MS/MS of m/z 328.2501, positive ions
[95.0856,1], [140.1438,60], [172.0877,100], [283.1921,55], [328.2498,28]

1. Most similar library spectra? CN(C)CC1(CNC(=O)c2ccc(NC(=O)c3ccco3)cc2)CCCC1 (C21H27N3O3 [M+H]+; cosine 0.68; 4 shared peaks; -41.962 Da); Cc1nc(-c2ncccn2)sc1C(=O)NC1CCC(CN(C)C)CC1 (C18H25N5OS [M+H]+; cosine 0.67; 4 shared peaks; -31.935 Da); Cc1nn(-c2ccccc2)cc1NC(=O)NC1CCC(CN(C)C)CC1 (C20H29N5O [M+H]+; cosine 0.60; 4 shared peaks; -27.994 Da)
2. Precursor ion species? [M+H]+
3. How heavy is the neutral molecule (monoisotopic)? 327.2423
4. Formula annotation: C19H29N5
5. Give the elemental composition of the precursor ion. C19H30N5+
6. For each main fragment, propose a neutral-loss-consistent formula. 283.1921 C17H23N4+; 172.0877 C10H10N3+; 140.1438 C9H18N+
7. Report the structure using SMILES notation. CN(C)C1(CNCc2cn(C)nc2-c2ccncc2)CCCCC1
8. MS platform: Bruker timsTOF Pro 2
9. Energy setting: 20 eV
10. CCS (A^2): 177.3
